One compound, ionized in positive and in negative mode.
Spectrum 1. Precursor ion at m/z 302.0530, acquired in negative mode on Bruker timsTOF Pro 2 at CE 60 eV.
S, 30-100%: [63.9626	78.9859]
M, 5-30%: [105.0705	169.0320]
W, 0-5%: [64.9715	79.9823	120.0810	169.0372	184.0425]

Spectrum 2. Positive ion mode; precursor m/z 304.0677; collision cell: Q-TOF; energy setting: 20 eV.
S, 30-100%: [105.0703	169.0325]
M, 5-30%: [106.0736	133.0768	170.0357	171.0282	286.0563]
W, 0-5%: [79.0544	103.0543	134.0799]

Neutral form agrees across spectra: 303.0603 from 302.0530 as [M-H]-; 303.0604 from 304.0677 as [M+H]+.
Formula	C12H17NO4S2
Fragments	from the [M-H]- precursor, 169.0320 C8H9O2S-, 105.0705 C8H9-, 78.9859 CH3O2S-, 63.9626 O2S-
Smiles	S1(=O)(=O)CCC(NS(=O)(=O)c2ccc(CC)cc2)C1
Name	N-(1,1-dioxo-1lambda6-thiolan-3-yl)-4-ethylbenzene-1-sulfonamide
